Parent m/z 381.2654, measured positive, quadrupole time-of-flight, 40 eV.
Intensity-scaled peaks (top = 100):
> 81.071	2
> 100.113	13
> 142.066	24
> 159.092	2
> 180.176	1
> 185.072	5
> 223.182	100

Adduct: [M+H]+
Precursor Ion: C23H33N4O+
Formula: C23H32N4O
Groups: tertiary amine, urea, benzene ring, pyridine, piperidine
Smiles: CC1CCN(C2CCC(NC(=O)NCc3cccc4cccnc34)CC2)CC1
